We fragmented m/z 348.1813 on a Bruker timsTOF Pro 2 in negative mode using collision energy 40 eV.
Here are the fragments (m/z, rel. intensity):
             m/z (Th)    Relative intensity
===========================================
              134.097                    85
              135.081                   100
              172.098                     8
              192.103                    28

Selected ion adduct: [M-H]-
Formula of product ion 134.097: C9H12N-
Seeing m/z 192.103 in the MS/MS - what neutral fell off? C8H12O3
Best-fit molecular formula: C19H27NO5
Tentative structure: CC(C)c1ccccc1OCC(=O)NCC(C(=O)O)C1CCOCC1
